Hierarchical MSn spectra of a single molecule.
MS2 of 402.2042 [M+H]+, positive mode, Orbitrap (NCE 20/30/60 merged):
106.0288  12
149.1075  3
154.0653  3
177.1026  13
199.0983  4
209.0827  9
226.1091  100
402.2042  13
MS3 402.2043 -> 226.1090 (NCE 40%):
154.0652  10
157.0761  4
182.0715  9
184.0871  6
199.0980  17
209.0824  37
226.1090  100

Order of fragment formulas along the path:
C22H24N7O+ -(C10H12N2O)-> C12H12N5+
formula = C22H23N7O
smiles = Cc1ccc(-c2nn(C(C)(C)CNC(=O)c3ccncc3)c3ncnc(N)c23)cc1
